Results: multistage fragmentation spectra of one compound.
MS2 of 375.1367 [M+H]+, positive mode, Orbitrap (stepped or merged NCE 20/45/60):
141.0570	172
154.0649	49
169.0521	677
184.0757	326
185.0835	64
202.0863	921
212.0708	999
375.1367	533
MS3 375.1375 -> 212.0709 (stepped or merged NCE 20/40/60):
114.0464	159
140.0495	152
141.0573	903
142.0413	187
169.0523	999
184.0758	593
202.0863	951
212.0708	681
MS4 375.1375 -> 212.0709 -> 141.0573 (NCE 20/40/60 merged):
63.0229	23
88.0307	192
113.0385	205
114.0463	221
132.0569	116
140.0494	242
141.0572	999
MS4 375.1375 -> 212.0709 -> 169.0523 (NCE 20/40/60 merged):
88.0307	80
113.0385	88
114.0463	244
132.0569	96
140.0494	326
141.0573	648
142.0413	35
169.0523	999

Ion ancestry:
C19H23N2O4S+ -(C6H13NO2S)-> C13H10NO2+ -(C3H3O2)-> C10H7N+
C19H23N2O4S+ -(C6H13NO2S)-> C13H10NO2+ -(C2H3O)-> C11H7NO+
FORMULA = C19H22N2O4S
SMILES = COc1ccc(-c2cncc(C(=O)NCC3CCS(=O)(=O)CC3)c2)cc1
